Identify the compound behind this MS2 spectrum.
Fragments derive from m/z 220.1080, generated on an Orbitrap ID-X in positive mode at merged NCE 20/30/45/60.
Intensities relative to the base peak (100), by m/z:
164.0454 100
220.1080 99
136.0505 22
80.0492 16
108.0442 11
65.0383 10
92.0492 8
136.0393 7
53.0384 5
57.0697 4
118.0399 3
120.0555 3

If [M+H]+ is correct, the neutral compound is 220.1080 - 1.0073 = 219.1007 Da.
Candidates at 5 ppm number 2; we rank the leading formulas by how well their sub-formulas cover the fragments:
C11H13N3O2 -0.2 ppm, 100%
C6H14ClN7 +3.7 ppm, 19%
Consensus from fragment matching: C11H13N3O2 (-0.2 ppm error, RDBE 7).
Fragment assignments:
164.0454 C7H6N3O2+, loss of butene (C4H8)
136.0505 C6H6N3O+, loss of C5H8O
120.0555 C6H6N3+, loss of C5H8O2
118.0399 C6H4N3+, loss of C5H10O2
57.0697 C4H9+, loss of C7H5N3O2; butyl cation
Annotation: CC(C)Cn1ncc2cc(C(=O)O)cnc21, C11H13N3O2
